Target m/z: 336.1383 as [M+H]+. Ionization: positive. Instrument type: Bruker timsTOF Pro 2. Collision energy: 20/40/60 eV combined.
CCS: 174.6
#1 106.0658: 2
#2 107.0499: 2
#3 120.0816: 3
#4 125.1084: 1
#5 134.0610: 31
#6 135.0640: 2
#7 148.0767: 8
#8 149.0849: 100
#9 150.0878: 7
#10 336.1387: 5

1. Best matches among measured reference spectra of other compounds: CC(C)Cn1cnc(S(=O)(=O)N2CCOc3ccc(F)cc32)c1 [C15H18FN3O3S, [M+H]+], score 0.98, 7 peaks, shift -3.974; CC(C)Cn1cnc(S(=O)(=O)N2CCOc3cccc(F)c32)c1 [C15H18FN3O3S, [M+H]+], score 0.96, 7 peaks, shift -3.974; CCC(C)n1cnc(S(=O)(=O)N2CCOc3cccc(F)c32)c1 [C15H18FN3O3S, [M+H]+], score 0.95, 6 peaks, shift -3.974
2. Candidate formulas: C16H18F5NO (+0.5 ppm), C16H21N3O3S (+2.0 ppm), C8H17F4N7O3 (-5.6 ppm); 59 CHNOPSFCl formulas within 10 ppm
3. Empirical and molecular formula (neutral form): C16H21N3O3S
4. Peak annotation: 149.0849 C9H11NO+, 148.0767 C9H10NO+, 134.0610 C8H8NO+
5. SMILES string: Cc1ccc2c(c1)OCCN2S(=O)(=O)c1cn(CC(C)C)cn1
